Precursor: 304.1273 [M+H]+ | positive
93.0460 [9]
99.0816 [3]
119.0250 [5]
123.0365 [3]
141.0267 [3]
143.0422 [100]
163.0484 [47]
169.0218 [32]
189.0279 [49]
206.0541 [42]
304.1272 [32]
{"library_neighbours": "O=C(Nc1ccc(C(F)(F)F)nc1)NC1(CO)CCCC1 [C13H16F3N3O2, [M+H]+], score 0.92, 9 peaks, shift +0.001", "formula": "C13H16F3N3O2", "precursor_ion": "C13H17F3N3O2+", "fragments": "206.0541 C7H7F3N3O+, 189.0279 C7H4F3N2O+, 163.0484 C6H6F3N2+", "name": "3-(4-methyloxan-4-yl)-1-[6-(trifluoromethyl)pyridin-3-yl]urea", "smiles": "C1CC(C)(NC(=O)Nc2ccc(C(F)(F)F)nc2)CCO1", "instrument": "Bruker timsTOF Pro 2", "collision_energy": "20/40/60 eV combined", "ccs": "171.3"}
